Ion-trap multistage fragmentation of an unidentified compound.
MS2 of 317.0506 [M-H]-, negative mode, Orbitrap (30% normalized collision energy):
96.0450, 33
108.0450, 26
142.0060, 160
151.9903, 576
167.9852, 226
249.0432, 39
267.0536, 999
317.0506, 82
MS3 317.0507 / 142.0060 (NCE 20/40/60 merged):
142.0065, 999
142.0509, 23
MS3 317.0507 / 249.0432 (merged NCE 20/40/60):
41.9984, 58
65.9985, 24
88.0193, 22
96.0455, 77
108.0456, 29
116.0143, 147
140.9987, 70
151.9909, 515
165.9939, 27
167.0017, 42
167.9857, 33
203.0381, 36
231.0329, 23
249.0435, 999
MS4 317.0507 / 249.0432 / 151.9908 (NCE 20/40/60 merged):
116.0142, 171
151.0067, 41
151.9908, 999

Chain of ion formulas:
C13H12ClF2N2O3-, minus C7H7F2NO2 gives C6H5ClNO-
C13H12ClF2N2O3-, minus CH2F2O gives C12H10ClN2O2-, minus C5H7NO gives C7H3ClNO-
{"formula": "C13H13ClF2N2O3", "smiles": "O=C(Nc1ccc(Cl)cc1OC(F)F)C1CCCC(=O)N1"}
